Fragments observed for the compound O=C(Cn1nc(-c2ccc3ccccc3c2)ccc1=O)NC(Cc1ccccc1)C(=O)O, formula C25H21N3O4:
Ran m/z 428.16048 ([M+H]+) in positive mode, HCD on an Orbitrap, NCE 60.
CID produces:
{235.08615, 1000}(C15H11N2O+)  {234.07837, 36}(C15H10N2O+)
{233.07051, 24}(C15H9N2O+)  {217.07571, 62}(C15H9N2+)
{208.07547, 74}  {207.09070, 438}(C14H11N2+)
{206.08344, 75}(C14H10N2+)  {195.06734, 52}
{193.08830, 37}  {192.08048, 43}
{190.06467, 117}  {180.08043, 340}
{179.08524, 112}  {178.07767, 61}
{169.05186, 279}(C11H7NO+)  {167.07272, 38}
{165.06961, 69}  {156.08039, 119}
{129.06946, 27}(C10H9+)  {80.01275, 23}(C4H2NO+)
